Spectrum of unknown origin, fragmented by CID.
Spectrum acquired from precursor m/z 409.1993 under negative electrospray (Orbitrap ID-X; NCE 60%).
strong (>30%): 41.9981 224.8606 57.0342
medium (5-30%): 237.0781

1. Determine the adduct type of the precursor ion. [M-H]-
2. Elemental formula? C21H26N6O3
3. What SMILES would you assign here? CN(CCNc1ccc2ncc(-c3ccc(C(N)=O)cc3)n2n1)C(=O)OC(C)(C)C
